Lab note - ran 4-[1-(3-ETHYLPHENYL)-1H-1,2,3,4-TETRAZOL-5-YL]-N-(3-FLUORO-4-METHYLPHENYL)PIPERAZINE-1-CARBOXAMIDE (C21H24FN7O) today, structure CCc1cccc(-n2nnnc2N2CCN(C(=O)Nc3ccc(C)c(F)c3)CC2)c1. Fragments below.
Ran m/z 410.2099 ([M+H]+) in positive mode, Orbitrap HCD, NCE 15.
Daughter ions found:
69.0572 6
83.0603 12
85.0759 24
111.0552 6
120.0808 4
122.0964 6
125.0634 2
147.0917 2
188.1184 5
195.0928 3
231.1608 100
236.1197 14
237.1275 5
257.1400 30
259.1669 38
271.1247 2
285.1463 2
332.1508 6
382.2040 7
410.2102 20
